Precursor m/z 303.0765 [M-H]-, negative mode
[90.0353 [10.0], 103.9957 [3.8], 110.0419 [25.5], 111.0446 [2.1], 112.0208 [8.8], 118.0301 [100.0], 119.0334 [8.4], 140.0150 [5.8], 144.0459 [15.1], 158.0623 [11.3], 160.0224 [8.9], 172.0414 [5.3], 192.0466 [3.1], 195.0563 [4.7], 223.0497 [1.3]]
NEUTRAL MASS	304.0835
CANDIDATE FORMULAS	C13H12F4N2O2 (+0.9 ppm), C17H17ClO3 (-9.4 ppm), C13H12N4O5 (+9.9 ppm); 61 CHNOPSFCl formulas within 10 ppm
FORMULA	C13H12F4N2O2
FRAGMENTS	160.0224 C6H4F2NO2-, 158.0623 C7H9FNO2-, 144.0459 C9H6NO-, 118.0301 C7H4NO-, 90.0353 C6H4N-
GROUPS	amide; lactam; benzene ring; trifluoromethyl; aryl fluoride
SMILES	O=C(Nc1ccccc1F)C1CC(=O)N(CC(F)(F)F)C1
INSTRUMENT	Bruker timsTOF Pro 2
COLLISION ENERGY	40 eV
CCS	163.9
